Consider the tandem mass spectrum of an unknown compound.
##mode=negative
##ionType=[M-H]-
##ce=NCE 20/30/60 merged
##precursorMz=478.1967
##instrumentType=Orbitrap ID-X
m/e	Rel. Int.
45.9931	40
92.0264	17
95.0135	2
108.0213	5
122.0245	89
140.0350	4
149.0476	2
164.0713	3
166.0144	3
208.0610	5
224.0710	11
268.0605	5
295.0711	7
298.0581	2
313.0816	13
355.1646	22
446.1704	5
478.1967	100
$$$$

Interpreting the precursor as [M-H]- gives M = 478.1967 + 1.0073, i.e. 479.2040 Da.
Mass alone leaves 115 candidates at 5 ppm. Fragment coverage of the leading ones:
C19H26FN9O5 -0.2 ppm, 100%
C20H30N7O5P -1.3 ppm, 100%
C26H29N3O6 -3.5 ppm, 100%
Parsimony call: C26H29N3O6 (-3.5 ppm, RDBE 14) beats C19H26FN9O5, which covers the fragments equally but needs more heteroatom kinds.
Subformula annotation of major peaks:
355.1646 C20H23N2O4-, loss of C6H5NO2
313.0816 C16H13N2O5-, loss of C10H15NO
224.0710 C14H10NO2-, loss of C12H18N2O4
122.0245 C6H4NO2-, loss of C20H24N2O4
45.9931 NO2-, loss of C26H28N2O4
Assign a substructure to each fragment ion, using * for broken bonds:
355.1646 *C1C(C(=O)OC)=C(C)NC(C)=C1C(=O)OCCN(C)Cc1ccccc1
313.0816 *C(=O)C1=C(C)NC(C)=C(C(=O)OC)C1c1cccc([N+](=O)[O-])c1
122.0245 *c1cccc([N+](=O)[O-])c1
On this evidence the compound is Nicardipine (C26H29N3O6), SMILES COC(=O)C1=C(C)NC(C)=C(C(=O)OCCN(C)Cc2ccccc2)C1c1cccc([N+](=O)[O-])c1.
